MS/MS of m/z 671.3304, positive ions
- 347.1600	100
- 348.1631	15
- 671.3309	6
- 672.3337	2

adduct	[2M+Na]+
formula	C17H20N6O
rdbe	11
instrument	Bruker timsTOF Pro 2
collision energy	20 eV
ccs	259.5
